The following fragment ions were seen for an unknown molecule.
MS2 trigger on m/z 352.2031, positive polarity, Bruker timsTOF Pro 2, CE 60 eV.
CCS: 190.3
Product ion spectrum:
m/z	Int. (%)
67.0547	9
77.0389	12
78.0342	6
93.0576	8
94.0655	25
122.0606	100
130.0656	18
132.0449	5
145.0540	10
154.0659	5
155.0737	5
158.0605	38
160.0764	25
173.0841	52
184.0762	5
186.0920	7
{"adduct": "[M+H]+", "precursor_ion": "C21H26N3O2+", "fragments": "173.0841 C11H11NO+; 160.0764 C10H10NO+; 158.0605 C10H8NO+; 122.0606 C7H8NO+; 94.0655 C6H8N+", "formula": "C21H25N3O2", "rdbe": "11", "groups": "amide; methoxy; benzene ring; indole; piperidine", "name": "3-[1-(1,3-dimethyl-1H-pyrrole-2-carbonyl)piperidin-4-yl]-5-methoxy-1H-indole", "smiles": "COc1ccc2[nH]cc(C3CCN(C(=O)c4c(C)ccn4C)CC3)c2c1"}
